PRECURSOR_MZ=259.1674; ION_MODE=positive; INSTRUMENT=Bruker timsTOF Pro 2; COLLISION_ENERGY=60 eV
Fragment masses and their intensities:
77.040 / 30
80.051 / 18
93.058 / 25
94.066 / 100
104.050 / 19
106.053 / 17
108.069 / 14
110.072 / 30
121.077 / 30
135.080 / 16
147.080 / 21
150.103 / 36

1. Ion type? [M+H]+
2. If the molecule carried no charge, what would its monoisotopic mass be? 258.1593
3. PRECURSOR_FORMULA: C13H19N6+
4. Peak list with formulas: 150.103 C8H12N3+; 147.080 C8H9N3+; 121.077 C7H9N2+; 110.072 C5H8N3+; 104.050 C7H6N+
5. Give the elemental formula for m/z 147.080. C8H9N3+
6. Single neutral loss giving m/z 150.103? C5H7N3
7. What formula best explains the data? C13H18N6
8. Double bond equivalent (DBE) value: 8
9. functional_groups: pyrimidine
10. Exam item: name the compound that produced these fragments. 4-ethyl-6-methyl-2-[3-(5-methyl-1H-1,2,4-triazol-3-yl)azetidin-1-yl]pyrimidine
11. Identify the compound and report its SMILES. CCc1cc(C)nc(N2CC(c3n[nH]c(C)n3)C2)n1
